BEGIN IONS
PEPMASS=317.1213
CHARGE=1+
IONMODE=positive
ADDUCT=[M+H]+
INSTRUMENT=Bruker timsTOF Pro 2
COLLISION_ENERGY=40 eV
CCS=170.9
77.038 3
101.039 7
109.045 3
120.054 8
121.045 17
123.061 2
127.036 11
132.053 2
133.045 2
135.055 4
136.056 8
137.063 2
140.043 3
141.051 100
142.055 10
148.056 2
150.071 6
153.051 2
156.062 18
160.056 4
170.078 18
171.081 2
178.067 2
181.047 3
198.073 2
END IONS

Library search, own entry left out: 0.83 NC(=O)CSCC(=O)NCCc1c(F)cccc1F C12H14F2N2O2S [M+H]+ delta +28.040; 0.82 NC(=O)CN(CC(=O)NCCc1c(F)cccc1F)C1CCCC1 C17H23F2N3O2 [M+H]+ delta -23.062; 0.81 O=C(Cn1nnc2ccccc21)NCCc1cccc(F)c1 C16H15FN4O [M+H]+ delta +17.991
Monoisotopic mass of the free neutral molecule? 316.1136
Write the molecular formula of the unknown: C16H14F2N4O
Assigned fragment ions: 170.078 C9H10F2N+; 156.062 C8H8F2N+; 141.051 C8H7F2+
Can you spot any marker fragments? 109.045 = fluorobenzyl
RDBE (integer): 11
2D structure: O=C(Cn1nnc2ccccc21)NCCc1c(F)cccc1F
